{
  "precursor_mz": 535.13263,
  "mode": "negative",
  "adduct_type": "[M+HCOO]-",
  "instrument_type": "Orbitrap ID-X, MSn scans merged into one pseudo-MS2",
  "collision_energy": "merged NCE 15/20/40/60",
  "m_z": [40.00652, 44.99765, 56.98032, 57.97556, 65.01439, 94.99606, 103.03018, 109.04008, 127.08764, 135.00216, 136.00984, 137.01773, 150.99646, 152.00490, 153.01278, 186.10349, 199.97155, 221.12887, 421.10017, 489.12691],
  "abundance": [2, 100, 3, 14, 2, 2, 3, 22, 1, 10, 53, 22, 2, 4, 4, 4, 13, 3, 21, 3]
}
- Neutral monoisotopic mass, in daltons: 490.1345
- What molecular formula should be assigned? C22H26N4O5S2
- Assign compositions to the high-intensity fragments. 137.01773 C6H5N2S-; 136.00984 C6H4N2S-; 109.04008 C5H5N2O-
- Functional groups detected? amide; sulfonamide; piperidine; furan; thiophene
- Canonical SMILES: Cc1ccc(CNC(=O)C2CCN(S(=O)(=O)c3cc(-c4noc(C5CC5)n4)sc3C)CC2)o1
